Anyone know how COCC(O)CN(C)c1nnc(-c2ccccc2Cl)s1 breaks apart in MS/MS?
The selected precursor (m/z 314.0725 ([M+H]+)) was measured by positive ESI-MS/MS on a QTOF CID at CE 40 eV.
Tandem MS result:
71.050:73 89.017:38 102.034:50 137.003:999 138.011:459 152.026:35 160.009:70 165.022:377 194.978:978 226.019:80 238.021:264 264.036:111 266.039:75 282.047:434 296.062:82
